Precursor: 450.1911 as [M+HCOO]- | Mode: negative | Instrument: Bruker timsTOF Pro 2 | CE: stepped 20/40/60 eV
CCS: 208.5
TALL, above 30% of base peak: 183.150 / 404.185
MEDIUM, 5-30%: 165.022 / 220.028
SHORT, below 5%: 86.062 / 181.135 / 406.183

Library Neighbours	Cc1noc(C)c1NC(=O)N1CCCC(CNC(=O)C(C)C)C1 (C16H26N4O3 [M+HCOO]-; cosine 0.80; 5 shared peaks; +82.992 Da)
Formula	C20H28ClN5O2
Precursor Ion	C21H29ClN5O4-
Fragments	404.185 C20H27ClN5O2-; 220.028 C10H7ClN3O-; 183.150 C10H19N2O-
Neutral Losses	CH2O2 (formic acid from the adduct) to 404.185
Smiles	CCCC(=O)NCC1CCCN(C(=O)NCc2nc3cccc(Cl)c3n2C)C1
